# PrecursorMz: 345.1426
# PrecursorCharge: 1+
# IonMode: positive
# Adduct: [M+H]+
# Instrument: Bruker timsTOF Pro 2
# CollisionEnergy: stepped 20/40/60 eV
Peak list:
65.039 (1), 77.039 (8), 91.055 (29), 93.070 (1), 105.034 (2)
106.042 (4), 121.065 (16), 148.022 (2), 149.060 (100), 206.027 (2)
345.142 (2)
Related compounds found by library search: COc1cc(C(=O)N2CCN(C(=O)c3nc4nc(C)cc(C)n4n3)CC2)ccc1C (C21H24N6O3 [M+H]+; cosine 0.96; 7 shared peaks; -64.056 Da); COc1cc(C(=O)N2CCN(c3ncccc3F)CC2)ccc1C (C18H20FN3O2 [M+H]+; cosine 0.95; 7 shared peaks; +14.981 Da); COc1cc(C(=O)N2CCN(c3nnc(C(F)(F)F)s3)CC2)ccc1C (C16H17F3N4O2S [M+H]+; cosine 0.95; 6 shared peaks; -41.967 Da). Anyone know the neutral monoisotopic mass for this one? 344.1348. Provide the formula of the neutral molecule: C16H19F3N2O3. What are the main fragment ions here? 121.065 C8H9O+; 91.055 C7H7+; 77.039 C6H5+. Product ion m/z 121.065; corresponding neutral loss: C8H11F3N2O2. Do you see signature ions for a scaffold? 77.039 = phenyl. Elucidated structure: COc1cc(C(=O)N(C)C2CCN(CC(F)(F)F)C2=O)ccc1C.
